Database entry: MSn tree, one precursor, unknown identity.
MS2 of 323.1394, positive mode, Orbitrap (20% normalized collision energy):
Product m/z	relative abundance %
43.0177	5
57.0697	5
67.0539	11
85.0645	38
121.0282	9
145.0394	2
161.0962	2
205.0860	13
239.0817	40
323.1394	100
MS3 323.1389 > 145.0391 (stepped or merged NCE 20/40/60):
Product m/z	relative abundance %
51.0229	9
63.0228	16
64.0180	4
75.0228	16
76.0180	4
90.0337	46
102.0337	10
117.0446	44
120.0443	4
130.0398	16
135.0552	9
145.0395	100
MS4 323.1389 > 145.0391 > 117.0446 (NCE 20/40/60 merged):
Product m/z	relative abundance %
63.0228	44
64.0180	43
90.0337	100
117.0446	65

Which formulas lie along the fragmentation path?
C19H19N2O3+ -(C11H14O2)-> C8H5N2O+ -(CO)-> C7H5N2+
Question: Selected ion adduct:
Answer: [M+H]+
Question: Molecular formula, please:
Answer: C19H18N2O3
Question: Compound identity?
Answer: N-(2-cyanophenyl)-4-(tetrahydro-2-furanylmethoxy)benzamide
Question: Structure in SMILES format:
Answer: N#Cc1ccccc1NC(=O)c1ccc(OCC2CCCO2)cc1
